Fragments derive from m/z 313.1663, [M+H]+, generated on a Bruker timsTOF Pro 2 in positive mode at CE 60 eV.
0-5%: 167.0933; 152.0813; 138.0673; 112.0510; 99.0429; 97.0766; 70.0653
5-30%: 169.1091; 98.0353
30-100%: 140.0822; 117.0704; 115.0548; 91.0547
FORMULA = C17H20N4O2
SMILES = O=C(C1Cc2ccccc2C1)N1CCCC(c2nc(=O)[nH][nH]2)C1
